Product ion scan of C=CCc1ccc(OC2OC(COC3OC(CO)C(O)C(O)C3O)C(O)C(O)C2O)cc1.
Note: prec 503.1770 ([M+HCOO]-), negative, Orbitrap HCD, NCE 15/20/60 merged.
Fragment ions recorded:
over 30%: [59.014 [C2H3O2-] 71.014 [C3H3O2-] 323.096]
5 to 30%: [85.029 [C4H5O2-] 89.024 [C3H5O3-] 101.024 [C4H5O3-] 113.024 [C5H5O3-] 119.035 [C4H7O4-] 125.024 [C6H5O3-] 133.066 [C9H9O-] 143.035 [C6H7O4-] 161.046 [C6H9O5-] 179.056 [C6H11O6-] 221.066 [C8H13O7-] 457.169 [C21H29O11-]]
up to 5%: [69.034 [C4H5O-] 73.029 [C3H5O2-] 97.029 [C5H5O2-] 131.035 [C5H7O4-] 263.076 [C10H15O8-]]
